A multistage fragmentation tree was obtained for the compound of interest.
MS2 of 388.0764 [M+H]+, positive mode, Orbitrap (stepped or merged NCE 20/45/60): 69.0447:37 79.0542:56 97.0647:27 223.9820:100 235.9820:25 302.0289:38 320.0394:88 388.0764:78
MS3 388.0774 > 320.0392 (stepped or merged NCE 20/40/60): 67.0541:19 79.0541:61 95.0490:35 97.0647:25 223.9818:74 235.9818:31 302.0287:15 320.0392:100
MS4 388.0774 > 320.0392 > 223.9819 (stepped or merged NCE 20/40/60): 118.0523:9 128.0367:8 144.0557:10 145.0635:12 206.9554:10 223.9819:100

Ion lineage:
C17H19BrN5O+ -(C3H4N2)-> C14H15BrN3O+ -(C6H8O)-> C8H7BrN3+
{"formula": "C17H18BrN5O", "smiles": "OC1CC(Cn2ccnc2)CC1Nc1nccc2c(Br)cncc12"}
